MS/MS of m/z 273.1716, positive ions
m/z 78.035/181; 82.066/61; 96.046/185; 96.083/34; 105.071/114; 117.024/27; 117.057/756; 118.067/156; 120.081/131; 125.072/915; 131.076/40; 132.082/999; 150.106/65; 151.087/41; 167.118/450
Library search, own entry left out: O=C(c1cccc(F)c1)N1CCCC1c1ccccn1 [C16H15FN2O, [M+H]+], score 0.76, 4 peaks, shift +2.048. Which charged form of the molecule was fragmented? [M+H-H2O]+. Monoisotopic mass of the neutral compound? 290.1743. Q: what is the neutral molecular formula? C15H22N4O2. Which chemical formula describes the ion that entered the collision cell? C15H21N4O+. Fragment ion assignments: 132.082 C9H10N+, 125.072 C6H9N2O+, 117.057 C8H7N+. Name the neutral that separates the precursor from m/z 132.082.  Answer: C6H11N3O. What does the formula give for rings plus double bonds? 7. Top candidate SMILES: n1(C)nccc1C1OCCCC1CNCc1conc1C. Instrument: Bruker timsTOF Pro 2. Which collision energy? 40 eV. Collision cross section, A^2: 159.3.
